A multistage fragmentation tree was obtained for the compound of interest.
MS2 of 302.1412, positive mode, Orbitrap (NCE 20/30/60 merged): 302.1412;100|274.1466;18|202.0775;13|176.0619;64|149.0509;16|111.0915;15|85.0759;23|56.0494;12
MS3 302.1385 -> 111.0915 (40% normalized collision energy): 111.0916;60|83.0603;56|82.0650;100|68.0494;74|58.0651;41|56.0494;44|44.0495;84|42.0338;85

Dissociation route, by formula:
C15H17FN5O+ -(C9H6FN3O)-> C6H11N2+
{"adduct": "[M+H]+", "formula": "C15H16FN5O", "smiles": "c1(N2CC(N3CCNC(=O)C3)C2)ncnc2ccc(F)cc12"}
